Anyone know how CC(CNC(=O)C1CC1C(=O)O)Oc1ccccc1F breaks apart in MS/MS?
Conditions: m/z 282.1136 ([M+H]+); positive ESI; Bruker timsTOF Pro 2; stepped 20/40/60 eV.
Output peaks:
mz	int	ion
85.029	7	C4H5O2+
95.013	2	C5H3O2+
113.024	49
124.077	8
152.071	32	C8H10NO2+
170.082	100
